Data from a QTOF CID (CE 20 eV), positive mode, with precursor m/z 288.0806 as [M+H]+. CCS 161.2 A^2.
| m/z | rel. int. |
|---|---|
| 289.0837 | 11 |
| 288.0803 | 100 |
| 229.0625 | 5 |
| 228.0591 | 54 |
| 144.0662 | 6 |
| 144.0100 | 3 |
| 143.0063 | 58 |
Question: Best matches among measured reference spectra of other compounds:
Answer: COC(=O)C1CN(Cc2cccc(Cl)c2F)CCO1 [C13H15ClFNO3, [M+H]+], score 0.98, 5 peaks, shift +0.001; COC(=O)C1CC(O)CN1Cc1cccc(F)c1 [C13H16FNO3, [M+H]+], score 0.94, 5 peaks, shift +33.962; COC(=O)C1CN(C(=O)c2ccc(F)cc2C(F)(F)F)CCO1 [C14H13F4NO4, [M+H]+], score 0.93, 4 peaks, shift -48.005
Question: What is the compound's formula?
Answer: C13H15ClFNO3
Question: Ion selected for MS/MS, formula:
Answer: C13H16ClFNO3+
Question: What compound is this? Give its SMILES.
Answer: COC(=O)C1CN(Cc2cc(F)ccc2Cl)CCO1
